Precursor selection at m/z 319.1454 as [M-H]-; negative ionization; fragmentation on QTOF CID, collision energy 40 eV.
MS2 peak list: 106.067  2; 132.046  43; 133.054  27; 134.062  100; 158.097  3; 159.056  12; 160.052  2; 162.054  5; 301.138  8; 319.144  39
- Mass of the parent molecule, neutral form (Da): 320.1525
- Any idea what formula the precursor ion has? C20H19N2O2-
- Which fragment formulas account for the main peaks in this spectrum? 301.138 C20H17N2O-, 162.054 C9H8NO2-, 159.056 C9H7N2O-, 158.097 C11H12N-, 134.062 C8H8NO-, 133.054 C8H7NO-, 132.046 C8H6NO-
- Which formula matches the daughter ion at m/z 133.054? C8H7NO-
- Which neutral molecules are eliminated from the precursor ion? H2O (water) to 301.138
- So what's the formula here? C20H20N2O2
- Calculate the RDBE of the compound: 12
- Substructure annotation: amide, benzene ring, pyridine
- Please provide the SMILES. O=C(c1cc2c([nH]c1=O)CCC2)N1CC=C(c2ccccc2)CC1
